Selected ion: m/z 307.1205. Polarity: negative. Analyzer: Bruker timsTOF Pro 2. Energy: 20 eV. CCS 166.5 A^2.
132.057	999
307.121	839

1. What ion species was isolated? [M-H]-
2. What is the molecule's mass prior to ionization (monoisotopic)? 308.1273
3. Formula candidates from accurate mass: C17H16N4O2 (+1.5 ppm), C12H17ClN8 (+4.2 ppm), C9H21ClN8S (-6.7 ppm), C12H22FN2O4P (-7.6 ppm); 35 CHNOPSFCl formulas within 10 ppm
4. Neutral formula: C17H16N4O2
5. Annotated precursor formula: C17H15N4O2-
6. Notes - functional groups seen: amide, benzene ring, imidazole
7. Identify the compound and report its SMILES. c1(NC(=O)CCc2ccc(C(N)=O)cc2)nc2ccccc2[nH]1
8. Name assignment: 4-{2-[(1H-1,3-benzodiazol-2-yl)carbamoyl]ethyl}benzamide
